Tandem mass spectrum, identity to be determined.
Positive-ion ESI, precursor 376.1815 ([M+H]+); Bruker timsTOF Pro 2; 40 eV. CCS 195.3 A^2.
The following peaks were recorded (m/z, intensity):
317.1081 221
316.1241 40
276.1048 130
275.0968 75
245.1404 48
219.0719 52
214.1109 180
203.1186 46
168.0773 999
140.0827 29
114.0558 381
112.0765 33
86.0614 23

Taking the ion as [M+H]+, the neutral mass is 376.1815 - 1.0073 = 375.1742 Da.
Taking C18H25N5O2S from the 71 candidates at 10 ppm (+3.5 ppm error, RDBE 9).
Candidate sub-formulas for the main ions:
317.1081 C15H17N4O2S+, loss of C3H9N
316.1241 C15H18N5OS+, loss of C3H8O
275.0968 C13H15N4OS+, loss of C5H11NO
245.1404 C13H17N4O+, loss of C5H9NOS
219.0719 C10H11N4S+, loss of C8H15NO2
214.1109 C8H16N5S+, loss of C10H10O2
Fragment-to-structure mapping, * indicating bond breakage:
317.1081 *C(=O)CSc1nnc(N2CCOCC2)n1-c1ccccc1C
275.0968 *Sc1nnc(N2CCOCC2)n1-c1ccccc1C
245.1404 *c1nnc(N2CCOCC2)n1-c1ccccc1C
It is 2-{[4-(2-methylphenyl)-5-(morpholin-4-yl)-4H-1,2,4-triazol-3-yl]sulfanyl}-N-(propan-2-yl)acetamide, C18H25N5O2S; SMILES string Cc1ccccc1-n1c(SCC(=O)NC(C)C)nnc1N1CCOCC1.
